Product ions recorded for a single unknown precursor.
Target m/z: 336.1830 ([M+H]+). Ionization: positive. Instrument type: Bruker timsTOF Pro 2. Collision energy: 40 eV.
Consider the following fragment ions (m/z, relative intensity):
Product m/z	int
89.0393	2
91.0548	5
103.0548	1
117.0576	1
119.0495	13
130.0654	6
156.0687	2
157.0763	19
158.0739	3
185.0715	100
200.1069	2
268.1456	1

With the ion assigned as [M+H]+, the free molecule has mass 336.1830 - 1.0073 = 335.1757.
Considering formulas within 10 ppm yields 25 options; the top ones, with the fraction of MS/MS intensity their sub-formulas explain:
C16H22FN5O2 -0.1 ppm, 100%
C17H26N3O2P -1.6 ppm, 99%
C19H21N5O +3.3 ppm, 100%
C16H25N5OS -6.7 ppm, 99%
Tied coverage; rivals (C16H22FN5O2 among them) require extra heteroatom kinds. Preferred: C19H21N5O, +3.3 ppm, RDBE 12.
Observed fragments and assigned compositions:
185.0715 C11H9N2O+, loss of C8H13N3
157.0763 C10H9N2+, loss of C9H13N3O
130.0654 C9H8N+, loss of C10H14N4O
119.0495 C8H7O+, loss of C11H15N5
91.0548 C7H7+, loss of C12H15N5O; benzyl/tropylium
Output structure O=C(c1cccc(Cn2ccnc2)c1)N1CCCC(n2cccn2)C1, formula C19H21N5O.
